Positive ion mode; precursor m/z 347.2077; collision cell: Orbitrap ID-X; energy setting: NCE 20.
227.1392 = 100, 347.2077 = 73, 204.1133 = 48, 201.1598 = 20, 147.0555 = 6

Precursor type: [M+H]+. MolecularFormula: C18H26N4O3. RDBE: 8. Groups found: ester; amide; methoxy; tertiary amine; piperidine. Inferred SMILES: COC(=O)C1CCN(CCCNC(=O)c2cc3c(ccn3C)[nH]2)CC1.
